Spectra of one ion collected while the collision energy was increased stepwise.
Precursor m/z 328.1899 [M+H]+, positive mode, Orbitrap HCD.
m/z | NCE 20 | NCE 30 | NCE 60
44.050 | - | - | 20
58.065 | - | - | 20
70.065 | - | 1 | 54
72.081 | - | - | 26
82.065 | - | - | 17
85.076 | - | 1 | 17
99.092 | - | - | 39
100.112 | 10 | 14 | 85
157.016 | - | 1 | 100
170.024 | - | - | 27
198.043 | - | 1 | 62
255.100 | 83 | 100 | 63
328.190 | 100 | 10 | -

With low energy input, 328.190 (C15H27ClN5O+) is the prominent product ion; with high energy input, 157.016 (C6H6ClN2O+) is.
Neutral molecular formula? C15H26ClN5O
2D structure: CCN(CC)CCn1ncc(N2CCN(C)CC2)c(Cl)c1=O
Compound: 4-chloro-2-[2-(diethylamino)ethyl]-5-(4-methyl-1-piperazinyl)-3(2H)-pyridazinone
